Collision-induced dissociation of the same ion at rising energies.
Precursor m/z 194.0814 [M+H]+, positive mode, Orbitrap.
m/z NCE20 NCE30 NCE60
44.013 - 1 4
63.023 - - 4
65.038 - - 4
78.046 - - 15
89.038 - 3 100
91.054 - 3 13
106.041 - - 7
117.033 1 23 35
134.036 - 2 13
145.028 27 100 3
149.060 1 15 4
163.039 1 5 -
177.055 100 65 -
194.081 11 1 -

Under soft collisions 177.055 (C10H9O3+) leads; under hard collisions 89.038 (C7H5+) leads.
Q: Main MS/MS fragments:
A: 177.055 C10H9O3+, 149.060 C9H9O2+, 145.028 C9H5O2+, 134.036 C8H6O2+, 117.033 C8H5O+, 91.054 C7H7+, 89.038 C7H5+, 78.046 C6H6+
Q: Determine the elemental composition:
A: C10H11NO3
Q: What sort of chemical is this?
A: Cinnamic acids and derivatives / Hydroxycinnamic acids and derivatives
Q: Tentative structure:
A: COc1cc(C=CC(N)=O)ccc1O
Q: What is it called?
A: Ferulamide
